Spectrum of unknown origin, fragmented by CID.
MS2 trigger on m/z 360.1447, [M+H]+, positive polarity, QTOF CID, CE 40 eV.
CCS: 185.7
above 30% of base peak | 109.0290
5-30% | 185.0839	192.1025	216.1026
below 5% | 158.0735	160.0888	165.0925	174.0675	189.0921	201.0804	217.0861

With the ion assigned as [M+H]+, the free molecule has mass 360.1447 - 1.0073 = 359.1374.
Accurate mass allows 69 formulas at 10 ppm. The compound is C19H21NO6 (+1.5 ppm, 10 rings plus double bonds).
What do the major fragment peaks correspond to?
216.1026 C13H14NO2+, loss of C6H8O4
192.1025 C11H14NO2+, loss of C8H8O4
189.0921 C12H13O2+, loss of C7H9NO4
185.0839 C12H11NO+, loss of C7H11O5
109.0290 C6H5O2+, loss of C13H17NO4
The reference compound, COc1cc2c(cc1OC)C(CC(=O)O)N(C(=O)c1ccoc1C)CC2, has the formula C19H21NO6.
